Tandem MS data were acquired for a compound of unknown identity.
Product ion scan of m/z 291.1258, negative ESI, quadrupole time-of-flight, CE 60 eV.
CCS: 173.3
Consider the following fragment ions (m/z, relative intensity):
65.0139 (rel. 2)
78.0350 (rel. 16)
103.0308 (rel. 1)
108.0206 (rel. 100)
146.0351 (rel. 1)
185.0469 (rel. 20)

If [M-H]- is correct, the neutral compound is 291.1258 + 1.0073 = 292.1331 Da.
Mass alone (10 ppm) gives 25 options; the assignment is C17H16N4O, error +2.3 ppm, RDBE 12.
Interpreting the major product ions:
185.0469 C9H5N4O-, loss of C8H10
108.0206 C4H2N3O-, loss of C13H13N
78.0350 C5H4N-, loss of C12H11N3O
Fragment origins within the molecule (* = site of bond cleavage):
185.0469 *n1nccc1NC(=O)c1cccnc1
108.0206 *C(=O)Nc1ccnn1*
78.0350 *c1cccnc1
Thus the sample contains N-{1-[(4-methylphenyl)methyl]-1H-pyrazol-5-yl}pyridine-3-carboxamide (C17H16N4O), drawn as Cc1ccc(Cn2nccc2NC(=O)c2cccnc2)cc1.
